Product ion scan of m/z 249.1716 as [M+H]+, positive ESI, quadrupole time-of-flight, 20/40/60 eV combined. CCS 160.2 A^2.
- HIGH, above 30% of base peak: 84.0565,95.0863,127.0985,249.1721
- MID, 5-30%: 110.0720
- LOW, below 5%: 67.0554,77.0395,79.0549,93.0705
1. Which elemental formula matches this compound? C13H20N4O
2. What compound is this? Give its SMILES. CC(NC(=O)C1CC=CCC1C)c1nncn1C
